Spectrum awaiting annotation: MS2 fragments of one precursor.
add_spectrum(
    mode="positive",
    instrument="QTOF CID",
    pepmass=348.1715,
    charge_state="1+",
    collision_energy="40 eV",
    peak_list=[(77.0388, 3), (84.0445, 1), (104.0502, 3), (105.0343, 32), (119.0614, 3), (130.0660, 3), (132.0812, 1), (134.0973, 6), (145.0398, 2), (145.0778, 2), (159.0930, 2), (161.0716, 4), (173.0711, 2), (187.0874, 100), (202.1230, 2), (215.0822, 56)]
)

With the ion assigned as [M+H]+, the free molecule has mass 348.1715 - 1.0073 = 347.1642.
52 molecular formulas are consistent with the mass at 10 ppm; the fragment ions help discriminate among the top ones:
C18H22FN3O3 -0.9 ppm, 100%
C21H21N3O2 +2.4 ppm, 100%
C11H19F2N9O2 +3.6 ppm, 100%
C16H22ClN7 +4.9 ppm, 100%
C14H18FN9O +6.9 ppm, 100%
Although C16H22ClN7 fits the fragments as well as C21H21N3O2 does, the formula is C21H21N3O2 (+2.4 ppm, RDBE 13).
Main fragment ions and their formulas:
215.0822 C12H11N2O2+, loss of C9H11N
187.0874 C11H11N2O+, loss of C10H11NO
161.0716 C9H9N2O+, loss of C12H13NO
134.0973 C9H12N+, loss of C12H10N2O2
119.0614 C7H7N2+, loss of C14H15NO2
The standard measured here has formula C21H21N3O2 and structure CC1CN(C(=O)CCCc2nnc(-c3ccccc3)o2)c2ccccc21.
